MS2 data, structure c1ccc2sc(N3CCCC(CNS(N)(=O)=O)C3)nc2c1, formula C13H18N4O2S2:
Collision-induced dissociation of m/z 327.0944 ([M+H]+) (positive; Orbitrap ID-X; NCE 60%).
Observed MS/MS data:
STRONG (>30%) at m/z 177.0480,189.0479.
MEDIUM (5-30%) at m/z 136.0215,149.0293,151.0323,163.0323,203.0636,217.0794,231.0949.
WEAK (<5%) at m/z 79.0541,81.0697,96.0806,150.0244,162.0371,164.0401,175.0323,176.0402,229.0792.
